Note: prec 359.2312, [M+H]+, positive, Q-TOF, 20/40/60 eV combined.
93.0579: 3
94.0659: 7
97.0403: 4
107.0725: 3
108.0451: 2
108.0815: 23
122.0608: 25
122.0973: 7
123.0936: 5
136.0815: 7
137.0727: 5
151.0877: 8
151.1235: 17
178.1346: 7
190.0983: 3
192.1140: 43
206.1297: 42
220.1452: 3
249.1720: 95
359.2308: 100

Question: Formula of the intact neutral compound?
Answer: C17H26N8O
Question: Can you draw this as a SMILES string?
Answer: CCc1noc(C23CCN(C)CC2CN(Cc2nnnn2C2CC2)C3)n1
